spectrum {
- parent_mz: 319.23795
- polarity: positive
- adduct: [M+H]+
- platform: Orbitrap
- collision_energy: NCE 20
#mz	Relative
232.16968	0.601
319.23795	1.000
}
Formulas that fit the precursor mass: C19H30N2O2 (-0.2 ppm), C12H30N8S (-2.3 ppm), C14H31ClN6 (+2.5 ppm), C16H31FN2O3 (-3.8 ppm); 5 CHNOPSFCl formulas within 5 ppm. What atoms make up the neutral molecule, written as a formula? C19H30N2O2. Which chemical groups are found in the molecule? amide; tertiary amine; benzene ring; morpholine. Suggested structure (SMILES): CC(C)Cc1ccc(C(C)C(=O)NCCN2CCOCC2)cc1.
